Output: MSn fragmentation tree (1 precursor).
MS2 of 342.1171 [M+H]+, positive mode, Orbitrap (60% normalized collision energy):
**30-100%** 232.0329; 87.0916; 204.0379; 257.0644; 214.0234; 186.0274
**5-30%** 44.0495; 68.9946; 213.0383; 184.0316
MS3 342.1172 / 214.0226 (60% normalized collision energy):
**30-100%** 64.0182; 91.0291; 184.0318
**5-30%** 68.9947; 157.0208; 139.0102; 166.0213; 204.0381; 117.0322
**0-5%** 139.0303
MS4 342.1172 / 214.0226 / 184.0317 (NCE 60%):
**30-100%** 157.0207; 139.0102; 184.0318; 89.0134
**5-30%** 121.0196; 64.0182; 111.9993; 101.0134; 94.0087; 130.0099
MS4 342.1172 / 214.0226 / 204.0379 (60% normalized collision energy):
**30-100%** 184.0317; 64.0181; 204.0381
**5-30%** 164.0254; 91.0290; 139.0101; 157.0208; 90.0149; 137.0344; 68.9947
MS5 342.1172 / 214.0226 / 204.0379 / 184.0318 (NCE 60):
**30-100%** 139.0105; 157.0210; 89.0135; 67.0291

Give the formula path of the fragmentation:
C14H15F3N5O2+, minus C6H12N2O gives C8H3F3N3O+
{"formula": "C14H14F3N5O2", "smiles": "CC(=O)N1CCN(C(=O)c2cncc3[nH]c(C(F)(F)F)nc23)CC1"}
